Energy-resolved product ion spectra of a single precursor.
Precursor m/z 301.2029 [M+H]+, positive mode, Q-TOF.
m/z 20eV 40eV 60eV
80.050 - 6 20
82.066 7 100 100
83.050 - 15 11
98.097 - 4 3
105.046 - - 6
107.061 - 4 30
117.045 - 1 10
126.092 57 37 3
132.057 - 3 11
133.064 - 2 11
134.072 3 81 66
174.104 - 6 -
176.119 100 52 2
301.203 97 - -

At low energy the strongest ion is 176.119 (C10H14N3+), but at high energy 82.066 (C5H8N+) outgrows it.
FRAGMENTS: 176.119 C10H14N3+; 134.072 C7H8N3+; 132.057 C7H6N3+; 126.092 C7H12NO+; 107.061 C6H7N2+; 83.050 C5H7O+; 82.066 C5H8N+; 80.050 C5H6N+
FORMULA: C17H24N4O
SMILES: CC(C)n1cc2cc(NC(=O)CC3CCNCC3)ccc2n1
